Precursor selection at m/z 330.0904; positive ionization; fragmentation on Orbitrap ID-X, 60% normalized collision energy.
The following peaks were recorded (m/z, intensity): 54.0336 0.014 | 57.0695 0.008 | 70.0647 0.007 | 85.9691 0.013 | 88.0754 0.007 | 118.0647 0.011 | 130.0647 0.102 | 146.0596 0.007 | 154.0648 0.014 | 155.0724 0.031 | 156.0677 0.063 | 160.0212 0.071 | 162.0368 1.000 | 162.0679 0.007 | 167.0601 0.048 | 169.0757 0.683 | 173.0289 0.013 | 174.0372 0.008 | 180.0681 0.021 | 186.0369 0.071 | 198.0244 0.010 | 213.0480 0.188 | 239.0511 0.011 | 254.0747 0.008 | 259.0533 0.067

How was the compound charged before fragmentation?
[M+H]+
Mass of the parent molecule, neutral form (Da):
329.0834
Formula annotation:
C16H15N3O3S
Propose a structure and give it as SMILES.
COC(=O)CNC(=O)c1csc(-c2cc3ccccc3n2C)n1
